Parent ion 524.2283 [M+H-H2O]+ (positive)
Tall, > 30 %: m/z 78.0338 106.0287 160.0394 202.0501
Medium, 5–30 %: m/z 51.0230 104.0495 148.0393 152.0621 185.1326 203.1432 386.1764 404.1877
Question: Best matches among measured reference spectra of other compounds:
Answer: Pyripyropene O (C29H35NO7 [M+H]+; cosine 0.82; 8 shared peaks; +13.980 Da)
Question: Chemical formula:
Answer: C29H35NO9
Question: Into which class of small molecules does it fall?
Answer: Steroids and steroid derivatives / Steroid lactones
Question: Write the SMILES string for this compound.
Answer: CC(=O)OCC1(C)C(OC(C)=O)CCC2(C)C1CC(O)C1(C)Oc3cc(-c4cccnc4)oc(=O)c3C(O)C21
Question: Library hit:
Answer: 7-deacetylpyripyropene A
Question: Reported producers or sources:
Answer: Neosartorya pseudofischeri, Aspergillus fumigatus, Aspergillus fischeri
Question: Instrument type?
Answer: Orbitrap ID-X, MSn scans merged into one pseudo-MS2
Question: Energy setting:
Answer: stepped or merged NCE 20/30/40/60
